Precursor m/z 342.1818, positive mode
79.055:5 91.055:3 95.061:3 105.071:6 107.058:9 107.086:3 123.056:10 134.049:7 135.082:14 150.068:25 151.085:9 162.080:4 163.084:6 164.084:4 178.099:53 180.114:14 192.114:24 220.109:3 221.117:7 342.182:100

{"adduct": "[M+H]+", "formula": "C19H23N3O3", "smiles": "CCc1ccc(OCC(=O)N2CCc3c(ncn(CC)c3=O)C2)cc1", "instrument": "Bruker timsTOF Pro 2", "collision_energy": "20/40/60 eV combined", "ccs": "191.6"}
